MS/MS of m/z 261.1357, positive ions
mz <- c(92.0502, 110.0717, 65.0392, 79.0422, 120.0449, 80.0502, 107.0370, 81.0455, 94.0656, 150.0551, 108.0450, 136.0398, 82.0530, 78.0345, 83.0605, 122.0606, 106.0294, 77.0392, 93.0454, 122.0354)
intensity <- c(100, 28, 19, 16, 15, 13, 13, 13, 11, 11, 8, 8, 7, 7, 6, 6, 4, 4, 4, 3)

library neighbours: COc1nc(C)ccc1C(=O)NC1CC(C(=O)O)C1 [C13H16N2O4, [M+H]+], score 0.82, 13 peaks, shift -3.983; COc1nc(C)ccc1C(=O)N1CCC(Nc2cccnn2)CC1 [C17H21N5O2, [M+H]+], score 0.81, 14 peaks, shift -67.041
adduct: [M+H]+
formula: C13H16N4O2
fragments: 120.0449 C7H6NO+, 110.0717 C5H8N3+, 92.0502 C6H6N+, 80.0502 C5H6N+, 79.0422 C5H5N+
rdbe: 8
smiles: COc1nc(C)ccc1C(=O)N(C)c1ccn(C)n1
instrument: Bruker timsTOF Pro 2
collision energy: 60 eV
ccs: 155.7
